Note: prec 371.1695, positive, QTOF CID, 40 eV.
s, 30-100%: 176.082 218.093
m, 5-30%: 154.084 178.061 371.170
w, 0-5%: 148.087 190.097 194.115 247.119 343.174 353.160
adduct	[M+H]+
neutral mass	370.1617
fragments	218.093 C11H12N3O2+, 176.082 C9H10N3O+, 154.084 C6H11F3N+
formula	C17H21F3N4O2
rdbe	8
groups	amide, phenol, pyrazole, pyrimidine, trifluoromethyl
smiles	Cc1nc2cc(O)nn2c(C)c1CCC(=O)N1CC(C)(CC(F)(F)F)C1
